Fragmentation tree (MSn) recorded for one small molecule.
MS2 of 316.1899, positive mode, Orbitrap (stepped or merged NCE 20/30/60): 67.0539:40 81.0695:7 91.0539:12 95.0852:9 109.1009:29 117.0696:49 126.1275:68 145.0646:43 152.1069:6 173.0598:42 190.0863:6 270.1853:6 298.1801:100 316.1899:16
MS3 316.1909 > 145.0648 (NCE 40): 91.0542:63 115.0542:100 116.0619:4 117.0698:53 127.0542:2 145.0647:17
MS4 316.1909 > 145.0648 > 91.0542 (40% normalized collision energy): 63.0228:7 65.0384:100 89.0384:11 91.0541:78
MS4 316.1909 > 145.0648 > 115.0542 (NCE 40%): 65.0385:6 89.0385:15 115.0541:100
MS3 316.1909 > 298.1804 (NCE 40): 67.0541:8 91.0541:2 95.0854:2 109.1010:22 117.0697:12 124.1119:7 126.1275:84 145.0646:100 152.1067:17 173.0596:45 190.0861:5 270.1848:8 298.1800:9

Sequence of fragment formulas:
C19H26NO3+ -(C9H17NO2)-> C10H9O+ -(C3H2O)-> C7H7+
C19H26NO3+ -(C9H17NO2)-> C10H9O+ -(CH2O)-> C9H7+
C19H26NO3+ -(H2O)-> C19H24NO2+
{"adduct": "[M+H]+", "formula": "C19H25NO3", "smiles": "O=C(O)C(CC(=O)N1CC2CCCCC2C1)Cc1ccccc1", "name": "Mitiglinide"}
